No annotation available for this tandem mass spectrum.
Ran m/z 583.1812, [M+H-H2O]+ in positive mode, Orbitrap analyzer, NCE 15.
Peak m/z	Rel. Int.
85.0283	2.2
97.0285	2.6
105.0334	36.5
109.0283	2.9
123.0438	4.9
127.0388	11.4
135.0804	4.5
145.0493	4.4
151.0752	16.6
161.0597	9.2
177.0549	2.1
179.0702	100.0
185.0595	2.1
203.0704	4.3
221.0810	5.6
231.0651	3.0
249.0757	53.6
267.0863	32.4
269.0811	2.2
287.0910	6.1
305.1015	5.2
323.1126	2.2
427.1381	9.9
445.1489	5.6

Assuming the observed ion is [M+H-H2O]+, M is 583.1812 + 17.0033 = 600.1845 Da.
With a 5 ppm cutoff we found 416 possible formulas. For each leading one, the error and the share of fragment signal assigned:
C21H34FN4O13P +0.1 ppm, 100%
C25H29N8O8P -0.2 ppm, 100%
C26H28F4N4O8 +0.3 ppm, 100%
C30H32O13 +0.3 ppm, 100%
C26H29ClN8O7 -0.5 ppm, 100%
Tied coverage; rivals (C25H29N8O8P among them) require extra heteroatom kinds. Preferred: C30H32O13, +0.3 ppm, RDBE 15.
Top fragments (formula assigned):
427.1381 C23H23O8+, loss of C7H8O4
287.0910 C16H15O5+, loss of C14H16O7
267.0863 C13H15O6+, loss of C17H16O6
249.0757 C13H13O5+, loss of C17H18O7
179.0702 C10H11O3+, loss of C20H20O9
161.0597 C10H9O2+, loss of C20H22O10
151.0752 C9H11O2+, loss of C21H20O10
127.0388 C6H7O3+, loss of C24H24O9
105.0334 C7H5O+, loss of C23H26O11; benzoyl
Hit: Benzoyloxypaeoniflorin, C30H32O13, CC12CC3(O)OC(O1)C1(COC(=O)c4ccc(O)cc4)C3CC21OC1OC(COC(=O)c2ccccc2)C(O)C(O)C1O
NP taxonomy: Terpenoids; Monoterpenoids; Pinane monoterpenoids
Family-level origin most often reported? Paeoniaceae
